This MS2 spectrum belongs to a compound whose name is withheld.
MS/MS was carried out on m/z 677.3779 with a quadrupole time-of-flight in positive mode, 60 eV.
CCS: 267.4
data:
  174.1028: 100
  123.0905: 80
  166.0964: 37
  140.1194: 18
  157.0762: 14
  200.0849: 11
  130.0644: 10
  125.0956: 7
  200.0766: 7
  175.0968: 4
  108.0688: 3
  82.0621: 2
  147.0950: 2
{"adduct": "[2M+H]+", "formula": "C18H22N6O", "smiles": "Cc1cc(CC(C)NC(=O)Nc2cnn(-c3ccccc3)c2C)n[nH]1"}
